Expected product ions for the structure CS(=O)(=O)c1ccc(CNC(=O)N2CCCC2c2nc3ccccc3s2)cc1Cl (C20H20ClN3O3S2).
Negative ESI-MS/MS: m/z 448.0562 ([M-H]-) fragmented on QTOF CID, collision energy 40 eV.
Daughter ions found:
mass=124.024;height=6  mass=125.014;height=5  mass=134.008;height=46  mass=144.046;height=16  mass=175.033;height=11  mass=188.978;height=38  mass=202.994;height=19  mass=203.000;height=5  mass=203.067;height=2  mass=243.984;height=100
CCS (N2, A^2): 196.9
